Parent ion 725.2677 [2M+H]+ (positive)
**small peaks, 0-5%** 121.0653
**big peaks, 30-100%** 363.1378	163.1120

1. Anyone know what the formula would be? C18H22N2O4S
2. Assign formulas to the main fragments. 163.1120 C11H15O+
3. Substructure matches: amide, sulfonamide, benzene ring
4. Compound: N-[(2-methyl-4-propoxyphenyl)methyl]-4-sulfamoylbenzamide
5. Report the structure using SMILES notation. CCCOc1ccc(CNC(=O)c2ccc(S(N)(=O)=O)cc2)c(C)c1
6. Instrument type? Bruker timsTOF Pro 2
7. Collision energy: 20 eV
8. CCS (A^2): 265.0
